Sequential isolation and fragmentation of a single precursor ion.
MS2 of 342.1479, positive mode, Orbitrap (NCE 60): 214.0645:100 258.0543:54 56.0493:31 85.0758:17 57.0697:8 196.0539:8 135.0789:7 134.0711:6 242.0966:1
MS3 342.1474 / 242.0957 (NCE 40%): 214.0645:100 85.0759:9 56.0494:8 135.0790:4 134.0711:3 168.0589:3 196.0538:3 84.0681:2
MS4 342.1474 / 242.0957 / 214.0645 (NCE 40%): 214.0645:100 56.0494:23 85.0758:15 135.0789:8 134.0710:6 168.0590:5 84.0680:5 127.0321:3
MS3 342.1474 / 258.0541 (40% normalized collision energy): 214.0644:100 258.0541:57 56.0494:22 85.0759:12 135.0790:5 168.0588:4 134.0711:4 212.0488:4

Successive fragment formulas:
C15H24N3O4S+, minus C5H8O2 gives C10H16N3O2S+, minus C2H4 gives C8H12N3O2S+
C15H24N3O4S+, minus C6H12 gives C9H12N3O4S+
Adduct: [M+H]+
Formula: C15H23N3O4S
Smiles: CCOC(=O)c1csc(N2CCN(C(=O)OC(C)(C)C)CC2)n1
